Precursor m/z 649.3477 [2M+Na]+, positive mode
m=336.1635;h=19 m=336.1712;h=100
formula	C18H23N3O2
instrument	Bruker timsTOF Pro 2
collision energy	20 eV
ccs	251.2
